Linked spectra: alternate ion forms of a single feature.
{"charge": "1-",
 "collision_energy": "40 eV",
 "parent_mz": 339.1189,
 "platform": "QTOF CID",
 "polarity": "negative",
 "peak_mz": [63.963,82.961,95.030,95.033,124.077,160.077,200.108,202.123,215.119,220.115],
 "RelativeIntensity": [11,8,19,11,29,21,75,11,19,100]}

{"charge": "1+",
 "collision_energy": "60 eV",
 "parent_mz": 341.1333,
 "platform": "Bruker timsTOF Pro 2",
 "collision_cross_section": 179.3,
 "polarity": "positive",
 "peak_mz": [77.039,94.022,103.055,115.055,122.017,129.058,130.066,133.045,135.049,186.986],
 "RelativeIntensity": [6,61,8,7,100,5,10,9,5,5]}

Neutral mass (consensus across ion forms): 340.1262 from 339.1189 as [M-H]-, 340.1260 from 341.1333 as [M+H]+
Empirical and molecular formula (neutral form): C16H21FN2O3S
Major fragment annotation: from the [M-H]- precursor, 220.115 C13H15FNO-; 200.108 C13H14NO-; 160.077 C10H10NO-; 124.077 C7H10NO-; 95.030 C6H4F-
Suggested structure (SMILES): C=C(C)CN(CC)C(=O)c1ccc(F)c(S(=O)(=O)NC2CC2)c1
